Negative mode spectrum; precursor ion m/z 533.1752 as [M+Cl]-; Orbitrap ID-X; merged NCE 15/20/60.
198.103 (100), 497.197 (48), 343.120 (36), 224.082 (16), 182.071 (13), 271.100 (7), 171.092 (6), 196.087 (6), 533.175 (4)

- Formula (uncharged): C32H26N4O2
- Name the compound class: Benzenoids > Benzene and substituted derivatives > Anilides
- Enter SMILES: Cc1nc2c([nH]1)CCN(C(=O)c1ccc(NC(=O)c3ccccc3-c3ccccc3)cc1)c1ccccc1-2
- Any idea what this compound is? Conivaptan
